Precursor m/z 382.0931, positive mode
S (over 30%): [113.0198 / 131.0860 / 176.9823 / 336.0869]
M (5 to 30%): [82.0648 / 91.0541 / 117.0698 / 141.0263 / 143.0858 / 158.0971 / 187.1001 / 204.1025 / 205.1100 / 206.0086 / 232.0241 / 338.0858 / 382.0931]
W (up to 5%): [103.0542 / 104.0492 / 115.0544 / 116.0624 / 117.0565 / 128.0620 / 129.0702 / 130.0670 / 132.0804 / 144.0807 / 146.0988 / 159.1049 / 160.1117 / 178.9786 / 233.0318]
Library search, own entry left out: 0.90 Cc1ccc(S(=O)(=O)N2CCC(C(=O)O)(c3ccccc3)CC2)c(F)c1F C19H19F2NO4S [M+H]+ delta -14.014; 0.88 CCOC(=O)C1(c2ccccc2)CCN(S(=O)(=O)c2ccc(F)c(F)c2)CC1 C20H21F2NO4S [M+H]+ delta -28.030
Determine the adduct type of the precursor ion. [M+H]+
Formula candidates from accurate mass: C12H13FN9O3P (-1.3 ppm), C11H17F2N7O2S2 (+1.3 ppm), C18H17F2NO4S (+3.1 ppm), C13H15F4N5O2S (-6.4 ppm); 150 CHNOPSFCl formulas within 10 ppm
Which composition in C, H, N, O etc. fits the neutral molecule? C18H17F2NO4S
Report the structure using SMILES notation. O=C(O)C1(c2ccccc2)CCN(S(=O)(=O)c2ccc(F)c(F)c2)CC1
Instrument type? Bruker timsTOF Pro 2
Which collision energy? stepped 20/40/60 eV
Collision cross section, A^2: 182.3
